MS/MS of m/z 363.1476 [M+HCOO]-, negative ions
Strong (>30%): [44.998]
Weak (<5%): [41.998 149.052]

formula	C16H19FN4O2
precursor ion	C17H20FN4O4-
fragments	41.998 CNO-
instrument	Orbitrap ID-X
collision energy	60% (normalized)
